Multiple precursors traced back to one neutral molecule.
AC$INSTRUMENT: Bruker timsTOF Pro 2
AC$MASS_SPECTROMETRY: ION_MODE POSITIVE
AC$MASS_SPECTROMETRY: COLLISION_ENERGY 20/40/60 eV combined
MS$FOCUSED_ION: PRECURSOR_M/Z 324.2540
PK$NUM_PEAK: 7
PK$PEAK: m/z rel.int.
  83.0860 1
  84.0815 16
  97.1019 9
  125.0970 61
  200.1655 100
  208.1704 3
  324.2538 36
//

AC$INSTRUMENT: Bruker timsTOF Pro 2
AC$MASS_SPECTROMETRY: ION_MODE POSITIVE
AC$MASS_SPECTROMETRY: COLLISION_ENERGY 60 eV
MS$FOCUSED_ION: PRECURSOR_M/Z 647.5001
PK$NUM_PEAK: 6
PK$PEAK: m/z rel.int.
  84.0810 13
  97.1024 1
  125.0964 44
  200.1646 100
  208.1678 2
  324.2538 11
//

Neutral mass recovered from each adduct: 323.2467 from 324.2540 as [M+H]+, 323.2464 from 647.5001 as [2M+H]+.
- From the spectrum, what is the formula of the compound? C19H33NO3
- Which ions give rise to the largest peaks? from the [M+H]+ precursor, 200.1655 C11H22NO2+, 125.0970 C8H13O+, 97.1019 C7H13+, 84.0815 C5H10N+
- SMILES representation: CC1(C)C(C(=O)N2CCC(OCC3CCCCO3)CC2)C1(C)C
- Which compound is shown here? 4-[(oxan-2-yl)methoxy]-1-(2,2,3,3-tetramethylcyclopropanecarbonyl)piperidine
